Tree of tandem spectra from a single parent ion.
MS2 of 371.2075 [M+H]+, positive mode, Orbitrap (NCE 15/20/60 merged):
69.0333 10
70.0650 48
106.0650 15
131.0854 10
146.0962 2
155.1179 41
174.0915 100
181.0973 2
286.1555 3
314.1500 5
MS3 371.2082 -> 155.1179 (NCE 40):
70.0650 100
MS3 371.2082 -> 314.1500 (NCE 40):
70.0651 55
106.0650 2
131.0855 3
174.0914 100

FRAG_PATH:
C20H27N4O3+ -(C12H12N2O2)-> C8H15N2O+
C20H27N4O3+ -(C3H7N)-> C17H20N3O3+
Formula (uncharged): C20H26N4O3. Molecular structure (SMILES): O=C(NC1CC1)C1CCCN1C(=O)NCc1ccc(N2CCCC2=O)cc1.
